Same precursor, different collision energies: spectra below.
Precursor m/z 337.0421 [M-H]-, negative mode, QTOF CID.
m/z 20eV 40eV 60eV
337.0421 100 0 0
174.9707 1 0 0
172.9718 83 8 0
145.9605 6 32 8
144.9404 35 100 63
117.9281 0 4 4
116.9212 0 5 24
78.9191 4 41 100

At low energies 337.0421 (C12H14BrN6O-) dominates the spectrum; 78.9191 (Br-) does so at high energies.
Major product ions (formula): 172.9718 C5H6BrN2-, 144.9404 C3H2BrN2-, 78.9191 Br-. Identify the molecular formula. C12H15BrN6O. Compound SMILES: CCn1ncc(Br)c1C(=O)Nc1cncnc1N(C)C.
